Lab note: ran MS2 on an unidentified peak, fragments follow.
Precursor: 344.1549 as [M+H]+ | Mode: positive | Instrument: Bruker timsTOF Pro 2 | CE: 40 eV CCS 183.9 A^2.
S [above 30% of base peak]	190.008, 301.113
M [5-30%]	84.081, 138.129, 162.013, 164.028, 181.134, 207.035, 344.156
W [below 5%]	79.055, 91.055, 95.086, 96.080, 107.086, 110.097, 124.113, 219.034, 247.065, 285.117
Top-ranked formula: C17H21N5OS
Give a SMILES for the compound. CN1CCCC1C1CCCN1C(=O)c1cnc(-c2ncccn2)s1
